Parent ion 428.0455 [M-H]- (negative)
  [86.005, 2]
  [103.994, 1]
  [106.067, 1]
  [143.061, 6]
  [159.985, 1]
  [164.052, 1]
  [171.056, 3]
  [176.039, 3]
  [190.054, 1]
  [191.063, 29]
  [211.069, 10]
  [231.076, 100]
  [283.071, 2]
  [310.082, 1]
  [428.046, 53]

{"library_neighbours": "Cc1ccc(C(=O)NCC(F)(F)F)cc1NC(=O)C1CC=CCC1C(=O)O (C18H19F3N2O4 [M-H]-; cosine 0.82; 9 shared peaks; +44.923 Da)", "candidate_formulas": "C18H15ClF3N3O2S (+0.5 ppm), C11H15F4NO12 (-0.6 ppm), C12H10F2N9O5P (+4.0 ppm), C23H13Cl2N5 (-4.7 ppm), C12H12ClN9O7 (-4.8 ppm); 286 CHNOPSFCl formulas within 10 ppm", "formula": "C18H15ClF3N3O2S", "fragments": "211.069 C10H9F2N2O-, 143.061 C9H7N2-", "smiles": "Cc1ccc(C(=O)NCC(F)(F)F)cc1NCc1cnoc1-c1ccc(Cl)s1", "instrument": "Bruker timsTOF Pro 2", "collision_energy": "stepped 20/40/60 eV", "ccs": "190.4"}
